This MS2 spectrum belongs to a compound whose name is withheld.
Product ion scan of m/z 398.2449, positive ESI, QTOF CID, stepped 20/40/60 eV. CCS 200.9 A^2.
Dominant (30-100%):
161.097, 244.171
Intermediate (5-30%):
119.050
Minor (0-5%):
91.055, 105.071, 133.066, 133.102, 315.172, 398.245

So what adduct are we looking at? [M+H]+
Formula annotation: C23H31N3O3
Annotated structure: CC1(C)Cc2cccc(CN3CCCCC3c3nnc(C4CCOCC4)o3)c2O1
